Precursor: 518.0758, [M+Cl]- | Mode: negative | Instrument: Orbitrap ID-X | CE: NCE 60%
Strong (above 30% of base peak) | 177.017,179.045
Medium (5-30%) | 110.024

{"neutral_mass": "483.1064", "formula": "C24H19F2N3O4S", "name": "Baloxavir", "smiles": "O=C1c2c(O)c(=O)ccn2N(C2c3ccccc3SCc3c2ccc(F)c3F)C2COCCN12"}
